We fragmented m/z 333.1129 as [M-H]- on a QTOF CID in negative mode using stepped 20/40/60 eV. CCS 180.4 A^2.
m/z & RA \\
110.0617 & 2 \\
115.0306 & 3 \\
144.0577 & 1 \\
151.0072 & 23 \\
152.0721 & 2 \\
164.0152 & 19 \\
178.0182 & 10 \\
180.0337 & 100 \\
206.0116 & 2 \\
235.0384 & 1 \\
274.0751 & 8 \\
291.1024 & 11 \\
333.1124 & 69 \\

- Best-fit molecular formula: C16H19ClN4O2
- Structure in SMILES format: O=C(C)NC(CC(=C)C)C(=O)NCc1nc2cc(Cl)ccc2[nH]1
